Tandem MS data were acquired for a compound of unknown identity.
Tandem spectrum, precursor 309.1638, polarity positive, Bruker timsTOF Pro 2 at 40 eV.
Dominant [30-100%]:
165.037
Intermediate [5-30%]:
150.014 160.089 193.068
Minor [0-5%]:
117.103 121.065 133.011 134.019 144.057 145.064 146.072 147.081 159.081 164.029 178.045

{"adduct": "[M+H]+", "formula": "C16H24N2O2S", "smiles": "CCN(C)C(=O)CNC1CCCSc2ccc(OC)cc21"}
